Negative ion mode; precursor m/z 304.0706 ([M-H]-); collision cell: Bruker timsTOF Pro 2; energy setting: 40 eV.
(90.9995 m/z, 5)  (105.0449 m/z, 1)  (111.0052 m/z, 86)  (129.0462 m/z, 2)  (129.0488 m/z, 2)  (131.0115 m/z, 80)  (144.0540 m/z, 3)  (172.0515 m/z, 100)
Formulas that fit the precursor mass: C10H16N3O6P (+0.7 ppm), C15H10F3N3O (+0.9 ppm), C11H12N7O2P (-3.7 ppm), C10H13F2N5O2S (+6.8 ppm), C17H11N3O3 (-7.1 ppm); 54 CHNOPSFCl formulas within 10 ppm
Deduce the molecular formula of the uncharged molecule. C15H10F3N3O
Which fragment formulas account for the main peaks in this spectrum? 172.0515 C9H6N3O-, 131.0115 C6H2F3-, 111.0052 C6HF2-, 90.9995 C6F-
What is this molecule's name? 2,3,6-trifluoro-N-(4-methyl-1H-indazol-6-yl)benzamide
Structure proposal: Cc1cc(NC(=O)c2c(F)ccc(F)c2F)cc2[nH]ncc12
